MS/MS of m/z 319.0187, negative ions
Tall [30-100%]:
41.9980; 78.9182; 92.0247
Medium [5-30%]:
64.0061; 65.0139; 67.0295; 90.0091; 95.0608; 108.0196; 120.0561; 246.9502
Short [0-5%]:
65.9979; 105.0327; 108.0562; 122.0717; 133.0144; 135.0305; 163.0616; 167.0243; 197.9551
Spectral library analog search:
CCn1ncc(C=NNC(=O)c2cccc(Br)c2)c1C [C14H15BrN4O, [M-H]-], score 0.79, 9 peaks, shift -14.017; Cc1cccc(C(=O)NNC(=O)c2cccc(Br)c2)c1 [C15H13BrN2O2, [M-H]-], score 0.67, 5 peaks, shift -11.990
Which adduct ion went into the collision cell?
[M-H]-
Predicted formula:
C13H13BrN4O
For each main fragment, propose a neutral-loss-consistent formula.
95.0608 C5H7N2-, 92.0247 C4H2N3-, 90.0091 C4N3-, 78.9182 Br-, 67.0295 C3H3N2-, 65.0139 C3HN2-, 64.0061 C3N2-, 41.9980 CNO-
Identify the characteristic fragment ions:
78.9182 = bromide, 41.9980 = cyanate
Proposed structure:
CCn1cc(C=NNC(=O)c2ccc(Br)cc2)cn1
Which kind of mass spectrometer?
Orbitrap ID-X
CE:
NCE 60
